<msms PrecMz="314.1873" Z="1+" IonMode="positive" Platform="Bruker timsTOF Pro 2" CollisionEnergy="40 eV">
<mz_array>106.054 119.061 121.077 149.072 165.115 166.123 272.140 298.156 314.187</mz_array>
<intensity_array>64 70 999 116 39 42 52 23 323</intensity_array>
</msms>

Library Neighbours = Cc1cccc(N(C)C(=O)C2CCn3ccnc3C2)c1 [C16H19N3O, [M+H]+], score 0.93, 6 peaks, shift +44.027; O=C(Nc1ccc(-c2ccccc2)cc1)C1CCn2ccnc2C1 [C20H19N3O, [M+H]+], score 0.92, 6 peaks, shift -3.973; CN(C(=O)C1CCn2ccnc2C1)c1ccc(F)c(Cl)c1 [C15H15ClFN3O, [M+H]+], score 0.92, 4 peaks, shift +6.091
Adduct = [M+H]+
Neutral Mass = 313.1790
Formula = C18H23N3O2
Precursor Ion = C18H24N3O2+
Smiles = Cc1cc(O)c(C(C)C)cc1NC(=O)C1CCn2ccnc2C1
Name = N-[4-hydroxy-2-methyl-5-(propan-2-yl)phenyl]-5H,6H,7H,8H-imidazo[1,2-a]pyridine-7-carboxamide
